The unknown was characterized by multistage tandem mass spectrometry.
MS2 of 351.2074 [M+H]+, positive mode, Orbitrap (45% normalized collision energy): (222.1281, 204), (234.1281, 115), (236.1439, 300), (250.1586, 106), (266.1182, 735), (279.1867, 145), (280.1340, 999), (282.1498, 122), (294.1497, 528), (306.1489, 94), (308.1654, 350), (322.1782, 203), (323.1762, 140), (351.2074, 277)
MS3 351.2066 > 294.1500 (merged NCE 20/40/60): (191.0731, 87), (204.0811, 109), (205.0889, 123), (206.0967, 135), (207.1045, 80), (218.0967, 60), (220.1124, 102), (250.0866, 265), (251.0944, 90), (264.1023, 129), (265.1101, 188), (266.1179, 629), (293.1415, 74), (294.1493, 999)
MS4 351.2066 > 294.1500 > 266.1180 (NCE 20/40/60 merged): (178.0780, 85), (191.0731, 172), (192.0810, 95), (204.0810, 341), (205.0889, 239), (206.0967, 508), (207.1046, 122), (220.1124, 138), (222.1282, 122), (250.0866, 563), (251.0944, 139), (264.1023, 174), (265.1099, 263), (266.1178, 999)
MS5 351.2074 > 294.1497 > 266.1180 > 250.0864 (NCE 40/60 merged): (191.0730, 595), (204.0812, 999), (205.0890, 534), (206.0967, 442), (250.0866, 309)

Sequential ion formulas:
C22H27N2O2+ -(C3H7N)-> C19H20NO2+ -(C2H4)-> C17H16NO2+ -(CH4)-> C16H12NO2+
FORMULA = C22H26N2O2
SMILES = CCOC(=O)C1=CC2(CC)CCCN3CCc4c(n1c1ccccc41)C32
NAME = vinpocetine
REPORTED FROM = Catharanthus roseus
